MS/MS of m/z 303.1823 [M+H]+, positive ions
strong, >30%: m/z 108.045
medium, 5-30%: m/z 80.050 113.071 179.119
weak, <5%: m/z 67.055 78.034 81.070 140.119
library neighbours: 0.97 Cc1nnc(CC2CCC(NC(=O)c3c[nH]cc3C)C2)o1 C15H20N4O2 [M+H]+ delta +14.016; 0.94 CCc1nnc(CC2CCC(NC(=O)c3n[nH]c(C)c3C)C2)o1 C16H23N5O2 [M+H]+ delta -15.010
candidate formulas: C13H23FN4O3 (-1.3 ppm), C16H22N4O2 (+2.5 ppm), C13H26N4O2S (-8.7 ppm); 16 CHNOPSFCl formulas within 10 ppm
formula: C16H22N4O2
fragments: 113.071 C5H9N2O+, 108.045 C6H6NO+, 80.050 C5H6N+
smiles: CCc1nnc(CC2CCC(NC(=O)c3c[nH]cc3C)C2)o1
instrument: Bruker timsTOF Pro 2
collision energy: 60 eV
ccs: 172.1
